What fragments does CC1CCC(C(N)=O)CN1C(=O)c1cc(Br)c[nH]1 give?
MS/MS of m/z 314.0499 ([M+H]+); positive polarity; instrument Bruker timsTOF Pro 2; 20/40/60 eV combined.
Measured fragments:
143.1185 <100> = C7H15N2O+, 297.0239 <97> = C12H14BrN2O2+, 169.0978 <59> = C8H13N2O2+, 171.9399 <54> = C5H3BrNO+, 126.0919 <48> = C7H12NO+, 314.0501 <41> = C12H17BrN3O2+, 98.0974 <38> = C6H12N+, 143.9447 <24> = C4H3BrN+, 114.0921 <19> = C6H12NO+, 81.0713 <11> = C6H9+, 152.0707 <8> = C8H10NO2+, 109.0656 <6> = C7H9O+, 140.0710 <5> = C7H10NO2+, 92.9343 <4>, 267.9977 <3> = C11H11BrNO2+
CCS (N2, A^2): 162.1
